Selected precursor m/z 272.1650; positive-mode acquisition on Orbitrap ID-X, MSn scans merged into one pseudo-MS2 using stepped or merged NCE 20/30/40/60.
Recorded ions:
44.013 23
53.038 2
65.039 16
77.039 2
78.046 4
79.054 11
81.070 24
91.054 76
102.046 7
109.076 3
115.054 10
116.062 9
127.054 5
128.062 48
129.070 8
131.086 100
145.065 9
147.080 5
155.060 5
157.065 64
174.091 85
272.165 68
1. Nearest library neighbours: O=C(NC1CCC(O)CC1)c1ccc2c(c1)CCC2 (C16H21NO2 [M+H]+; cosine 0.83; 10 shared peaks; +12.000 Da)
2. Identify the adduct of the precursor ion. [M+H]+
3. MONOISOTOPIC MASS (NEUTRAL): 271.1572
4. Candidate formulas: C9H23ClFN5O (+0.8 ppm), C12H24F3NS (-1.6 ppm), C17H21NO2 (+1.8 ppm), C7H19F2N7O2 (+3.3 ppm); 9 CHNOPSFCl formulas within 5 ppm
5. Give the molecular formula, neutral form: C17H21NO2
6. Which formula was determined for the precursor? C17H22NO2+
7. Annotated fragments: 174.091 C11H12NO+; 157.065 C11H9O+; 131.086 C10H11+; 128.062 C10H8+; 91.054 C7H7+
8. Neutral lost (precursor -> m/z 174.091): C6H10O
9. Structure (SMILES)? c12cc(C(=O)NC3CCC(O)CC3)ccc1C=CCC2
